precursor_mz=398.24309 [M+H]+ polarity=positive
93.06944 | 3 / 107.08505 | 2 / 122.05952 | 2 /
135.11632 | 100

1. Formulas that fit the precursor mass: C21H33F2N3S (-1.3 ppm), C23H31N3O3 (-1.8 ppm), C14H33FN7O3P (-2.1 ppm), C20H32FN3O4 (-4.7 ppm), C19H27N9O (+4.9 ppm); 24 CHNOPSFCl formulas within 5 ppm
2. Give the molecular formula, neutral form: C23H31N3O3
3. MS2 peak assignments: 135.11632 C10H15+
4. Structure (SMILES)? COc1ccc(CNC(=O)C2CCCN2C(=O)C23CC4CC(CC(C4)C2)C3)cn1
5. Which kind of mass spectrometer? Orbitrap ID-X
6. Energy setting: NCE 60%
